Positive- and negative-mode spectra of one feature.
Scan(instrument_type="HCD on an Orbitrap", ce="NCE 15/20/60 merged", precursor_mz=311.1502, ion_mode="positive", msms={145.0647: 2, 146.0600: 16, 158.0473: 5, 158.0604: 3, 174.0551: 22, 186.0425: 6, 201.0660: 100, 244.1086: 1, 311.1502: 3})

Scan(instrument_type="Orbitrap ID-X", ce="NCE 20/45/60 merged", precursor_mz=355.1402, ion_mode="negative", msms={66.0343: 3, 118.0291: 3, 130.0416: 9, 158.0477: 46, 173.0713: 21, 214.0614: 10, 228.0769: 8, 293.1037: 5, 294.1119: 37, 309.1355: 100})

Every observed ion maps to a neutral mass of 310.1429 from 311.1502 as [M+H]+; 310.1420 from 355.1402 as [M+HCOO]-.
Formula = C17H18N4O2
Fragments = from the [M+HCOO]- precursor, 309.1355 C17H17N4O2-, 228.0769 C12H10N3O2-, 214.0614 C11H8N3O2-, 173.0713 C10H9N2O-, 158.0477 C9H6N2O-
Name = 3-(4-methoxyphenyl)-N-[2-(1H-pyrrol-1-yl)ethyl]-1H-pyrazole-4-carboxamide
Smiles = COc1ccc(-c2[nH]ncc2C(=O)NCCn2cccc2)cc1
